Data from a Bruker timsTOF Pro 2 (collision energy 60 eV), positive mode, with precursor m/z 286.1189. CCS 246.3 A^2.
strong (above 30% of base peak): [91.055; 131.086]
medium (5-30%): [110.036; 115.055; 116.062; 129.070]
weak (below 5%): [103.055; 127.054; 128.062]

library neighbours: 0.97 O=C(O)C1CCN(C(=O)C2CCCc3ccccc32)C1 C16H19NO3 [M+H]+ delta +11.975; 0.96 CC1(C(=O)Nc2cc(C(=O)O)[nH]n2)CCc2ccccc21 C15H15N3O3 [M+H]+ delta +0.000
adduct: [M+H]+
candidate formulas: C15H15N3O3 (+1.0 ppm), C13H17F2N3S (+1.7 ppm), C11H19F3NO2P (+3.8 ppm), C8H20FN5OS2 (+8.0 ppm), C8H20N3O6P (+9.3 ppm); 29 CHNOPSFCl formulas within 10 ppm
formula: C15H15N3O3
fragments: 131.086 C10H11+, 129.070 C10H9+, 116.062 C9H8+, 115.055 C9H7+, 91.055 C7H7+
groups: carboxylic acid; amide; benzene ring; pyrazole
smiles: O=C(O)c1n[nH]cc1NC(=O)C1CCCc2ccccc21
name: 4-(1,2,3,4-tetrahydronaphthalene-1-amido)-1H-pyrazole-3-carboxylic acid
